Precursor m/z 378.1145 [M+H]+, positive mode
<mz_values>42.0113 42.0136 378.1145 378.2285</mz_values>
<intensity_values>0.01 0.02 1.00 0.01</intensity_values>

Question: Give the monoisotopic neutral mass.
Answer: 377.1077
Question: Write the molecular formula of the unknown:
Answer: C17H20ClN5OS
Question: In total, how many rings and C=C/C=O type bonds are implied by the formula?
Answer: 10
Question: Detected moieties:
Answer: amide, piperazine, thiophene, aryl chloride
Question: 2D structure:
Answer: O=C(c1ccc(Cl)s1)N1CCN(C2=CC3=NC(CC)CN3C=N2)CC1
Question: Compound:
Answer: 1-(5-CHLOROTHIOPHENE-2-CARBONYL)-4-{2-ETHYL-2H,3H-IMIDAZO[1,2-C]PYRIMIDIN-7-YL}PIPERAZINE
Question: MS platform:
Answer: Orbitrap ID-X
Question: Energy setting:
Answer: NCE 20%
